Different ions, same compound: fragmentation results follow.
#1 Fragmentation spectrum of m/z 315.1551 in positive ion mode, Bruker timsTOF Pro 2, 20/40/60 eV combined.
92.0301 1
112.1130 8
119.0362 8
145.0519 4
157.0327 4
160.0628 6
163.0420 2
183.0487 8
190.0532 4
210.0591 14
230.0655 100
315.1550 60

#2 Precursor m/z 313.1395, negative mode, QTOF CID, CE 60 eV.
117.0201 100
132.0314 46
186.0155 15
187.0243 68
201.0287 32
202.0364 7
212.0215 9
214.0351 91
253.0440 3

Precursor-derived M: 314.1478 from 315.1551 as [M+H]+; 314.1468 from 313.1395 as [M-H]-.
FORMULA: C13H17F3N6
FRAGMENTS: from the [M+H]+ precursor, 230.0655 C8H7F3N5+, 210.0591 C8H6F2N5+, 183.0487 C7H5F2N4+, 119.0362 C5H3N4+, 112.1130 C7H14N+
SMILES: FC(F)(F)c1nc(NCCN2CCCCC2)c2nc[nH]c2n1
